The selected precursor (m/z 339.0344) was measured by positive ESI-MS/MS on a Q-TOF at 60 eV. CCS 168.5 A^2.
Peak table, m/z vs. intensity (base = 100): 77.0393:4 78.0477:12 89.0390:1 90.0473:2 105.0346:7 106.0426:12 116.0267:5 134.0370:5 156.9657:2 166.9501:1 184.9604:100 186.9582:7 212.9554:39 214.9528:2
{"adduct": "[M+H]+", "neutral_mass": "338.0266", "precursor_ion": "C14H16BrN2O3+", "fragments": "212.9554 C8H6BrO2+, 184.9604 C7H6BrO+, 134.0370 C8H6O2+, 116.0267 C8H4O+, 106.0426 C7H6O+, 105.0346 C7H5O+, 78.0477 C6H6+, 77.0393 C6H5+", "diagnostic_ions": "105.0346 = benzoyl, 77.0393 = phenyl", "formula": "C14H15BrN2O3", "rdbe": "8", "groups": "carboxylic acid; tertiary amine; benzene ring; aryl bromide", "smiles": "c1(C)cc(CN(C)Cc2ccc(C(=O)O)cc2Br)no1"}
